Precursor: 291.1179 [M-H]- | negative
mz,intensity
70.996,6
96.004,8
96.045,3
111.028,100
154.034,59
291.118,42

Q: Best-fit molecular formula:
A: C15H20N2O2S
Q: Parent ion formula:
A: C15H19N2O2S-
Q: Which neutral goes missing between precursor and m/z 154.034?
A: C8H11NO
Q: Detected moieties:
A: amide; thiophene
Q: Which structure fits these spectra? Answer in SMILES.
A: CCC(NC(=O)c1cc(C)c(C)s1)c1c(C)noc1C
Q: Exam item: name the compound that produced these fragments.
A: N-[1-(3,5-dimethyl-1,2-oxazol-4-yl)propyl]-4,5-dimethylthiophene-2-carboxamide
Q: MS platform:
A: Bruker timsTOF Pro 2
Q: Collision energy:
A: stepped 20/40/60 eV
Q: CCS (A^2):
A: 175.5
